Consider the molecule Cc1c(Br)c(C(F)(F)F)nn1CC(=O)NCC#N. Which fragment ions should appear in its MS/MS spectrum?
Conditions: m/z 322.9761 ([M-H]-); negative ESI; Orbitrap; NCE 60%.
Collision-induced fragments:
|m/z (Th)|Abundance|label|
|---|---|---|
|226.943|10|C5H3BrF3N2-|
|78.918|16|Br-|
|41.998|100|CNO-|
